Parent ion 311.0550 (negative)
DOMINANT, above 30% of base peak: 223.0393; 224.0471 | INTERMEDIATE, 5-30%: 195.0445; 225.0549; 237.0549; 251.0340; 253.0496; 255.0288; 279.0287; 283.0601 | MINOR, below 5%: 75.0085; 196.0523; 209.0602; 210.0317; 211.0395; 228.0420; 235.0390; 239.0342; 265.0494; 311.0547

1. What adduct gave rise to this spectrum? [M-H]-
2. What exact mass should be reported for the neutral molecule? 312.0634
3. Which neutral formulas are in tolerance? C12H21ClO3S2 (+0.7 ppm), C11H21O4PS2 (+1.2 ppm), C11H13FN6S2 (-1.4 ppm), C17H12O6 (-3.6 ppm), C13H13F5OS (+5.0 ppm); 38 CHNOPSFCl formulas within 5 ppm
4. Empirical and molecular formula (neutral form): C17H12O6
5. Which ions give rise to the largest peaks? 279.0287 C16H7O5-; 255.0288 C14H7O5-; 253.0496 C15H9O4-; 251.0340 C15H7O4-; 225.0549 C14H9O3-; 224.0471 C14H8O3-; 223.0393 C14H7O3-; 195.0445 C13H7O2-
6. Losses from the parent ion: CH4O (methanol) to 279.0287
7. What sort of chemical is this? Anthracenes / Anthracenecarboxylic acids and derivatives
8. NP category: Polyketides; Polycyclic aromatic polyketides; Anthraquinones and anthrones
9. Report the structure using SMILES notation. COC(=O)c1c(O)cc2c(c1C)C(=O)c1c(O)cccc1C2=O
10. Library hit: aloesaponarin I
11. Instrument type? Orbitrap ID-X
12. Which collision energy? NCE 60
